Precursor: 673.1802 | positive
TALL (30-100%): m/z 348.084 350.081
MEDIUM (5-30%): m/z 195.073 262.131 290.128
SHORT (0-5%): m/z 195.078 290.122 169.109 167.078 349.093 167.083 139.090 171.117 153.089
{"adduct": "[2M+Na]+", "neutral_mass": "325.0942", "formula": "C13H16ClN5O3", "smiles": "COC1CC(c2ncn[nH]2)N(C(=O)Cc2c(C)noc2Cl)C1", "instrument": "Bruker timsTOF Pro 2", "collision_energy": "stepped 20/40/60 eV", "ccs": "239.2"}
